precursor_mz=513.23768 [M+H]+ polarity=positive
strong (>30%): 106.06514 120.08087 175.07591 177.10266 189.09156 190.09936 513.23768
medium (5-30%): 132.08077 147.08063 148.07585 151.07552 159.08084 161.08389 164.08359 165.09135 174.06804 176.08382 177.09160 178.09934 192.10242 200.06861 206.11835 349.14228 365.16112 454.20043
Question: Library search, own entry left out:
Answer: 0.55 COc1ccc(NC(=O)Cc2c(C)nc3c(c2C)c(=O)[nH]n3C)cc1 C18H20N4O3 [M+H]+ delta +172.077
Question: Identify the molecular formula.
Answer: C29H31F3N2O3
Question: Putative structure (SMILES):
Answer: CNC(=O)C(c1ccccc1)N1CCc2cc(OC)c(OC)cc2C1CCc1ccc(C(F)(F)F)cc1
Question: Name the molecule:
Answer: Almorexant
Question: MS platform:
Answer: Orbitrap ID-X
Question: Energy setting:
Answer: merged NCE 20/30/60
